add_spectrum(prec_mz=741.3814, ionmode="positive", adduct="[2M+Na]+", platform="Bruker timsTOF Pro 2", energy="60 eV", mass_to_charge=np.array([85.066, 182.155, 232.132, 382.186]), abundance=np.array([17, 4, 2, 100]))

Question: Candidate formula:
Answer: C18H25N5O3
Question: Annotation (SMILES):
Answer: COC(C(=O)N1CCCCCC1c1noc(-c2cnn(C)c2)n1)C1CC1
